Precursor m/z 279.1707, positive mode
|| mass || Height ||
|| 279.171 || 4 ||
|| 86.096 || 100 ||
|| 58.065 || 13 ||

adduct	[M+H]+
formula	C15H22N2O3
fragments	86.096 C5H12N+, 58.065 C3H8N+
class	Benzoic acids and derivatives
smiles	CCN(CC)CC(=O)Nc1c(C)cccc1C(=O)OC
name	Tolycaine
instrument	Orbitrap ID-X
collision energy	stepped or merged NCE 20/30/60
